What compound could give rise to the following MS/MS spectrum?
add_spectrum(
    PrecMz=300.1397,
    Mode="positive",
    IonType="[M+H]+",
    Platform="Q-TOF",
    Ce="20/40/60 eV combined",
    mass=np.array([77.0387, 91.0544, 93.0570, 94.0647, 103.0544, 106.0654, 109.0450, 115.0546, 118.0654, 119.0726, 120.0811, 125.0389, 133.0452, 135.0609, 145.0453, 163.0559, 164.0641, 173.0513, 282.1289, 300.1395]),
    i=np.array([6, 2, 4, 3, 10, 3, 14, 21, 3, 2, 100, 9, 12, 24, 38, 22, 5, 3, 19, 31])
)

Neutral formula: C18H18FNO2. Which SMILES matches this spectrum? O=C(Nc1ccc(CCO)cc1)C1CC1c1cccc(F)c1.
